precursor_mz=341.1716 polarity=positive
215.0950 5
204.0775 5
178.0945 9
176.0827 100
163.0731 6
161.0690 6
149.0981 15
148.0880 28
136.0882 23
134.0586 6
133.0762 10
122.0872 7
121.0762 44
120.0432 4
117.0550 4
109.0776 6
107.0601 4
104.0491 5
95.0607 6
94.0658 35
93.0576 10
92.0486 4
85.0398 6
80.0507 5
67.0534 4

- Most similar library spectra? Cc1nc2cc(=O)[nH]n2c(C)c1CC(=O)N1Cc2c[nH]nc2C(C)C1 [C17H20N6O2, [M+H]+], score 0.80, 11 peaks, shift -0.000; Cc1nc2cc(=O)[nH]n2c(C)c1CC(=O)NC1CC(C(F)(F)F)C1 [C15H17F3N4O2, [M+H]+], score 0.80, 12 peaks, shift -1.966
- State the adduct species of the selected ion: [M+H]+
- Formulas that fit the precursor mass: C17H20N6O2 (-1.3 ppm), C25H21F (+4.7 ppm), C11H25ClN6O4 (+5.1 ppm); 46 CHNOPSFCl formulas within 10 ppm
- Proposed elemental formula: C17H20N6O2
- Annotate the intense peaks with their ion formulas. 176.0827 C9H10N3O+, 148.0880 C8H10N3+, 136.0882 C7H10N3+, 121.0762 C7H9N2+, 94.0658 C6H8N+
- Output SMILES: Cc1n[nH]c2c1CN(C(=O)Cc1c(C)nc3cc(=O)[nH]n3c1C)CC2
- Instrument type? Bruker timsTOF Pro 2
- Collision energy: 60 eV
- CCS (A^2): 186.7
